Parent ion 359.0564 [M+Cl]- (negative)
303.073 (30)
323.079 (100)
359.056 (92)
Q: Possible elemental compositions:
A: C9H18ClN6O3P (+1.1 ppm), C6H16ClF3N8S (+3.3 ppm), C14H14F2N4OS (+4.2 ppm); 39 CHNOPSFCl formulas within 5 ppm
Q: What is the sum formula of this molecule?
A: C14H14F2N4OS
Q: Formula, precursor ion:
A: C14H14ClF2N4OS-
Q: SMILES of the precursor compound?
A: O=C(NC1CN(c2ncnc3ccsc23)C1)C1CC(F)(F)C1
Q: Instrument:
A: Orbitrap ID-X
Q: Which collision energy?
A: NCE 15%
